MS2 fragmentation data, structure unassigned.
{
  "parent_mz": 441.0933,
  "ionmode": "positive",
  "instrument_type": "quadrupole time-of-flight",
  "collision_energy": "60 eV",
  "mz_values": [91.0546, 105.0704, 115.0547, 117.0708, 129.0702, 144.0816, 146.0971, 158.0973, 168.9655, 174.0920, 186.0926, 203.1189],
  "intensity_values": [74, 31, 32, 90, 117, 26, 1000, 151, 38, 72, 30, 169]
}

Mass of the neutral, [M+H]+ basis: 441.0933 - 1.0073 = 440.0860 Da
Allowing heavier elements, C21H21BrN4O2 fits at +2.8 ppm (RDBE 13).
Fragment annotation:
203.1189 C12H15N2O+, loss of C9H7BrN2O
174.0920 C11H12NO+, loss of C10H10BrN3O
168.9655 C7H6Br+, loss of C14H16N4O2
158.0973 C11H12N+, loss of C10H10BrN3O2
146.0971 C10H12N+, loss of C11H10BrN3O2
129.0702 C10H9+, loss of C11H13BrN4O2
117.0708 C9H9+, loss of C12H13BrN4O2
115.0547 C9H7+, loss of C12H15BrN4O2
91.0546 C7H7+, loss of C14H15BrN4O2; benzyl/tropylium
Bond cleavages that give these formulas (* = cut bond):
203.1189 *CN1CCC(C(N)=O)(c2ccccc2)C1
168.9655 *Cc1cccc(Br)c1
158.0973 *CN1CCC(*)(c2ccccc2)C1
146.0971 *N1CCC(*)(c2ccccc2)C1
Note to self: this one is NC(=O)C1(c2ccccc2)CCN(Cc2nc(Cc3cccc(Br)c3)no2)C1, C21H21BrN4O2.
Other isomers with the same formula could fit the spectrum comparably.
